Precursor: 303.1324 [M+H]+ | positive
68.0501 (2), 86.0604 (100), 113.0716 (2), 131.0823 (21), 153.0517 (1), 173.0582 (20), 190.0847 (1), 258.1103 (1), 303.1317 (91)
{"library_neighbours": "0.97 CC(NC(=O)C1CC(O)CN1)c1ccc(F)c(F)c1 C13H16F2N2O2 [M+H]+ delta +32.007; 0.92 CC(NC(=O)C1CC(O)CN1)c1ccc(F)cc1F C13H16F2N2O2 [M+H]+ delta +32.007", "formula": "C14H17F3N2O2", "smiles": "CC(NC(=O)C1CC(O)CN1)c1cccc(C(F)(F)F)c1", "instrument": "Bruker timsTOF Pro 2", "collision_energy": "20 eV"}
